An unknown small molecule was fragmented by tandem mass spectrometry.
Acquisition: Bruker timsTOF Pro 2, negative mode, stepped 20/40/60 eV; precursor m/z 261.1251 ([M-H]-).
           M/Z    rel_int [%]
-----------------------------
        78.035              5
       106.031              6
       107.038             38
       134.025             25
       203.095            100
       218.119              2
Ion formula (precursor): C14H17N2O3-. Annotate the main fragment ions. 203.095 C12H13NO2-, 134.025 C7H4NO2-, 107.038 C6H5NO-, 106.031 C6H4NO-, 78.035 C5H4N-. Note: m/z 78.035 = C5H4N-. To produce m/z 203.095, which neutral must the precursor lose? C2H4NO. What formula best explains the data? C14H18N2O3. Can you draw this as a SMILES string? C1(C)(C)CC1C(=O)Nc1ccc(OCC(N)=O)cc1.
